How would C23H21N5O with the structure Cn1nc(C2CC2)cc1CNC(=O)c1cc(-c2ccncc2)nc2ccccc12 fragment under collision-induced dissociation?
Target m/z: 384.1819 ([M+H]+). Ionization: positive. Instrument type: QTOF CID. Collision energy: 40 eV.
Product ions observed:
135.092	100
384.183	32
206.085	28
262.097	24
250.098	22
94.066	16
205.077	15
233.072	10
123.092	7
232.088	3
108.082	3
95.062	2
CCS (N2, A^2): 197.2
